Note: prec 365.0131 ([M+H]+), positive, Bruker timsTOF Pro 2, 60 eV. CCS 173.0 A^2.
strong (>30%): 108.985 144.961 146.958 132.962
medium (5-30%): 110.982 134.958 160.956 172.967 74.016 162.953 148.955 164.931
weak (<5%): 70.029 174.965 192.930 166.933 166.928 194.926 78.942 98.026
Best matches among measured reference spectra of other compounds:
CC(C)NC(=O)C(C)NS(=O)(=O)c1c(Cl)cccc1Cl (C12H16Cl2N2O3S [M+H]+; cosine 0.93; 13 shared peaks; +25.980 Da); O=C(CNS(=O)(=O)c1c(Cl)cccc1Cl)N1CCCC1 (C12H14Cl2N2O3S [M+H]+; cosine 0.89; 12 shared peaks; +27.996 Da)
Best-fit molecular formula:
C13H14Cl2N2O4S
Note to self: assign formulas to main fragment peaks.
164.931 C5H3Cl2S+; 144.961 C6H3Cl2+; 108.985 C6H2Cl+; 74.016 C6H2+; 70.029 C3H4NO+
Functional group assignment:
imide; sulfonamide; benzene ring; aryl chloride
Compound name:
2,6-dichloro-N-[2,5-dioxo-1-(propan-2-yl)pyrrolidin-3-yl]benzene-1-sulfonamide
2D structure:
N1(C(C)C)C(=O)CC(NS(=O)(=O)c2c(Cl)cccc2Cl)C1=O
